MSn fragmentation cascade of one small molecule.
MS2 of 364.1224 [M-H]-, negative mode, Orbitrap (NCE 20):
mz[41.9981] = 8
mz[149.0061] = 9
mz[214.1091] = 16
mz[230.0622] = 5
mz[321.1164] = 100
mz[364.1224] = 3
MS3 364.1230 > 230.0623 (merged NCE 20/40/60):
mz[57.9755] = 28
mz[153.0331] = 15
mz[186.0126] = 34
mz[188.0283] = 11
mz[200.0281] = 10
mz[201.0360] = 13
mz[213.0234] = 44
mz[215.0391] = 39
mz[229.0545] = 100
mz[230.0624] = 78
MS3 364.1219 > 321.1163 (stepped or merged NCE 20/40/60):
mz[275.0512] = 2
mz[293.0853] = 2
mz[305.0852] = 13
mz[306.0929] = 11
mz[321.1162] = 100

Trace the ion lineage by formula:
C19H18N5OS- -(CHNO)-> C18H17N4S-
State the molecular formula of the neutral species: C19H19N5OS
Structure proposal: CCc1c(C#N)c(SC(C(N)=O)c2ccccc2)nc(N(C)C)c1C#N
